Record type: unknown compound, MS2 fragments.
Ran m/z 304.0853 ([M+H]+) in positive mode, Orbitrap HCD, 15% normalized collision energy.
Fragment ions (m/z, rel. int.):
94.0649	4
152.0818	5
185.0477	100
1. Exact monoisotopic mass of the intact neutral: 303.0775
2. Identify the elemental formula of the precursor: C15H15ClN3O2+
3. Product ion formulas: 185.0477 C8H10ClN2O+, 152.0818 C7H10N3O+, 94.0649 C6H8N+
4. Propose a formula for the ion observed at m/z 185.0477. C8H10ClN2O+
5. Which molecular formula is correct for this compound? C15H14ClN3O2
6. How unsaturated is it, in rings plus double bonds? 10
7. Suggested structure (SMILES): O=C(Cc1ccccc1Cl)NNC(=O)Nc1ccccc1
